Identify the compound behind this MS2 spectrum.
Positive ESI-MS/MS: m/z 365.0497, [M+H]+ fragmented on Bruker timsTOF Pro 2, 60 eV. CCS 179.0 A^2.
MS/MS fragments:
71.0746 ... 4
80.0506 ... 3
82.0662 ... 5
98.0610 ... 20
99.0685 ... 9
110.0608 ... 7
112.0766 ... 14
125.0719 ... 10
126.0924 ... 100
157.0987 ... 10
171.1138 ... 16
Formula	C14H18Cl2N2O3S
Name	1-[2-(2,5-dichlorobenzenesulfinyl)ethyl]-4-hydroxypiperidine-4-carboxamide
Smiles	c1(Cl)ccc(Cl)c(S(=O)CCN2CCC(O)(C(N)=O)CC2)c1
